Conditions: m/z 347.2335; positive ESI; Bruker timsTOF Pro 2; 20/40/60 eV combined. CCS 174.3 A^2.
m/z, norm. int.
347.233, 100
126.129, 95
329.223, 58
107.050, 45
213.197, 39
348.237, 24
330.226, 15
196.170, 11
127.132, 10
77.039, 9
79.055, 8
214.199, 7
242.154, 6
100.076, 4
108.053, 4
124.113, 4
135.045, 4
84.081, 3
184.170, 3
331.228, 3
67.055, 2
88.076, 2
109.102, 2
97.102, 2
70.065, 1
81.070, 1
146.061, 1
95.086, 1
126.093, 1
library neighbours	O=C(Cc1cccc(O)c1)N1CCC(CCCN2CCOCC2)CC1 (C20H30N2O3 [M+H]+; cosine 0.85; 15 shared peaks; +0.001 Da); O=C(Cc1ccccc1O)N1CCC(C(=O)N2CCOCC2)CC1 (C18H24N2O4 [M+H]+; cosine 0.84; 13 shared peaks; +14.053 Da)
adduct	[M+H]+
neutral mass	346.2256
candidate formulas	C20H30N2O3 (+1.7 ppm), C18H35O4P (-3.1 ppm), C13H27FN8O2 (+6.1 ppm), C16H26N8O (+9.4 ppm); 20 CHNOPSFCl formulas within 10 ppm
formula	C20H30N2O3
precursor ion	C20H31N2O3+
fragments	329.223 C20H29N2O2+, 242.154 C16H20NO+, 213.197 C12H25N2O+, 196.170 C12H22NO+, 126.129 C8H16N+, 107.050 C7H7O+, 79.055 C6H7+, 77.039 C6H5+
smiles	O=C(Cc1ccccc1O)N1CCC(CCCN2CCOCC2)CC1
